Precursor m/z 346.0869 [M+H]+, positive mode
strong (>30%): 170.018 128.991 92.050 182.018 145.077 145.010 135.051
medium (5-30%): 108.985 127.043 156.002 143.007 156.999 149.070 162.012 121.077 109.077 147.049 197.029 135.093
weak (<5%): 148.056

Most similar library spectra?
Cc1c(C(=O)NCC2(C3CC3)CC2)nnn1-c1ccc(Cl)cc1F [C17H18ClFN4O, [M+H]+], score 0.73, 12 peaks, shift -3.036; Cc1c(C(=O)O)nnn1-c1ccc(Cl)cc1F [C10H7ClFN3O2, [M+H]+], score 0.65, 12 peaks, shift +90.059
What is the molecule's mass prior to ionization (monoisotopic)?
345.0793
What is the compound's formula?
C16H13ClFN5O
Connectivity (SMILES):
Cc1ccnc(NC(=O)c2nnn(-c3ccc(Cl)cc3F)c2C)c1
Compound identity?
1-(4-chloro-2-fluorophenyl)-5-methyl-N-(4-methylpyridin-2-yl)-1H-1,2,3-triazole-4-carboxamide
MS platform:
Bruker timsTOF Pro 2
CE:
60 eV
CCS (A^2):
181.6
